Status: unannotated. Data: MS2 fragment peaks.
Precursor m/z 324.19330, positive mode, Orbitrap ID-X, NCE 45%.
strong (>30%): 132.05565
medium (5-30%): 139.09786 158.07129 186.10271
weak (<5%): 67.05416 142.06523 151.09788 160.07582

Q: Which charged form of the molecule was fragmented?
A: [M+H]+
Q: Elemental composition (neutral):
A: C17H21N7
Q: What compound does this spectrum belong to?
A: 2-(4-{[6-(dimethylamino)pyrimidin-4-yl]amino}piperidin-1-yl)pyridine-4-carbonitrile
Q: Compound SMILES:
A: CN(C)c1cc(NC2CCN(c3cc(C#N)ccn3)CC2)ncn1
